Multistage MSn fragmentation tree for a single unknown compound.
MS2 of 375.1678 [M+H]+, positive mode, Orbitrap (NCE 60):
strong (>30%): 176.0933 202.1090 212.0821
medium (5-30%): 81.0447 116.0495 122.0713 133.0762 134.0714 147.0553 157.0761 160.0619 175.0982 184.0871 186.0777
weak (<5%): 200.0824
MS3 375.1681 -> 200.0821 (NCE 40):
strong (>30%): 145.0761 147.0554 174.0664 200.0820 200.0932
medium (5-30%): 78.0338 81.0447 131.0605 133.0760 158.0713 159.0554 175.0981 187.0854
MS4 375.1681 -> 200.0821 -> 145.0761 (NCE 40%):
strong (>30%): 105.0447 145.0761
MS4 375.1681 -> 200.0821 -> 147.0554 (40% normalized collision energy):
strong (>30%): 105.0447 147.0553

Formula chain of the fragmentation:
C19H19N8O+ -(C8H9N5)-> C11H10N3O+ -(C2HNO)-> C9H9N2+
C19H19N8O+ -(C8H9N5)-> C11H10N3O+ -(C3H3N)-> C8H7N2O+
Question: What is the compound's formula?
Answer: C19H18N8O
Question: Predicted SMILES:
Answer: Cc1nc2ncnn2c(N2CC(n3nc(-c4ccncc4)ccc3=O)C2)c1C
